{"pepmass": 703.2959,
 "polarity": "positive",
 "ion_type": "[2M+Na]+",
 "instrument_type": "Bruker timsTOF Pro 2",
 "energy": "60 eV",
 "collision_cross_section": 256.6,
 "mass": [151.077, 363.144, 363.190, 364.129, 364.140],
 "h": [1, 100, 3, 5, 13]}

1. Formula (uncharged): C18H20N4O3
2. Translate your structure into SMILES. CCn1cnnc1C1CN(C(=O)c2oc3ccccc3c2C)CCO1
